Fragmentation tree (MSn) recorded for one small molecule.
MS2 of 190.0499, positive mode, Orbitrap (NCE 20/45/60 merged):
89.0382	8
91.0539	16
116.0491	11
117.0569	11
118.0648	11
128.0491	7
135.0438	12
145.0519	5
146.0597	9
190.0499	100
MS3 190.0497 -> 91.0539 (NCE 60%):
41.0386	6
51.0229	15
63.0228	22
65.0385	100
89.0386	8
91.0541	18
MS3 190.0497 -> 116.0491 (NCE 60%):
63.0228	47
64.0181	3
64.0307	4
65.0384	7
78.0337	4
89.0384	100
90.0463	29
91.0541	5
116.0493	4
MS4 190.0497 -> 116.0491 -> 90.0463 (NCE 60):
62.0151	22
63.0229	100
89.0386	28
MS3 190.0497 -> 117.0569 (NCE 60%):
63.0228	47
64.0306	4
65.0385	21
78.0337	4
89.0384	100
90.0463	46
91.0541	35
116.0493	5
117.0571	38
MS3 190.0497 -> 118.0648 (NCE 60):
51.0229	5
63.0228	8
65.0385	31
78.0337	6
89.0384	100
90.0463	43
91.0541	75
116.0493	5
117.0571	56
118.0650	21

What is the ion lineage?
C10H8NO3+ -(C2H2O3)-> C8H6N+ -(CN)-> C7H6+
C10H8NO3+ -(C2HO3)-> C8H7N+
C10H8NO3+ -(C2O3)-> C8H8N+
Adduct	[M+H]+
Formula	C10H7NO3
Smiles	O=C(O)c1cccc(-c2cnco2)c1
Name	3-(1,3-oxazol-5-yl)benzoic Acid
